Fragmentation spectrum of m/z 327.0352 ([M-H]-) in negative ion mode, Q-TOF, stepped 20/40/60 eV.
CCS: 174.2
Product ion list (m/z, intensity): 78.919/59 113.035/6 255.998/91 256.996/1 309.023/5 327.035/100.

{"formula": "C13H17BrN2O3", "precursor_ion": "C13H16BrN2O3-", "fragments": "309.023 C13H14BrN2O2-; 255.998 C10H11BrNO2-; 113.035 C4H5N2O2-; 78.919 Br-", "neutral_losses": "H2O (water) to 309.023", "diagnostic_ions": "78.919 = bromide", "smiles": "CC(C)Oc1cc(Br)cc(C(=O)NCCC(N)=O)c1", "name": "3-{[3-bromo-5-(propan-2-yloxy)phenyl]formamido}propanamide"}
